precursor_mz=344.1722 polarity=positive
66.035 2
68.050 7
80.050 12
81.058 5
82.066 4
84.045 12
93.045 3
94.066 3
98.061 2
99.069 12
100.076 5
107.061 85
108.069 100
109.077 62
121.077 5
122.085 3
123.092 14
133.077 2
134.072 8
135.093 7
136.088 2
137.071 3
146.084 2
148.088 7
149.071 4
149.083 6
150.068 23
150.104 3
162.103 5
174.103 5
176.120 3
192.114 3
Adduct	[M+H]+
Formula	C17H21N5O3
Fragments	109.077 C6H9N2+, 108.069 C6H8N2+, 107.061 C6H7N2+
Groups	amide, morpholine, pyrimidine
Smiles	Cc1cc(C(=O)N2CCOC(C)C2c2nc(C3CC3)no2)nc(C)n1
Instrument	Bruker timsTOF Pro 2
Collision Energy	60 eV
Ccs	179.3
